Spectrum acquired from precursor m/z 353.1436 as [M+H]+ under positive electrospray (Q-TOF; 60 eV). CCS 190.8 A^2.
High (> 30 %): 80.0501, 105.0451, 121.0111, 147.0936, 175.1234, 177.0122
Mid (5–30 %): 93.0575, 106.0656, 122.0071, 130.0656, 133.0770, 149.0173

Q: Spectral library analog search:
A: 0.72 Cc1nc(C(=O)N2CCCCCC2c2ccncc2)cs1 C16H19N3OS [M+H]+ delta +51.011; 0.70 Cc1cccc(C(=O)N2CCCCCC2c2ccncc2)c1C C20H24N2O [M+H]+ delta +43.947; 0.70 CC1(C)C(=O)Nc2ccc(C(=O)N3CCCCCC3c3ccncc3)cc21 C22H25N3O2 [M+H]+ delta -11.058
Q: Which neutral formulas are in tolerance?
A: C19H20N4OS (+1.5 ppm), C10H24Cl2F2N6O (+1.9 ppm), C12H24ClF3N2O4 (-3.8 ppm), C16H21ClF4N2 (+9.6 ppm); 76 CHNOPSFCl formulas within 10 ppm
Q: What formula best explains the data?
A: C19H20N4OS
Q: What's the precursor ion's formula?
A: C19H21N4OS+
Q: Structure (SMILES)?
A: O=C(c1ccc(-c2cc[nH]n2)s1)N1CCCCCC1c1ccncc1
